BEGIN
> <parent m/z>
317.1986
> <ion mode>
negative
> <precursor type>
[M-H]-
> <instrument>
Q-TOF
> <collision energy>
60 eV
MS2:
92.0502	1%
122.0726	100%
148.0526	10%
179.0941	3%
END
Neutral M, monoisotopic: 318.2056
State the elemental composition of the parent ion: C17H25N4O2-
Determine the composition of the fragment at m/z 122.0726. C6H8N3-
What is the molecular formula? C17H26N4O2
Q: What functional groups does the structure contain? amide, lactam, pyrazole
Give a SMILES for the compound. n1c2c(c(NC(=O)CN3CCCCCC3=O)n1C(C)C)CCC2
What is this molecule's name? 2-(2-oxoazepan-1-yl)-N-[2-(propan-2-yl)-2H,4H,5H,6H-cyclopenta[c]pyrazol-3-yl]acetamide
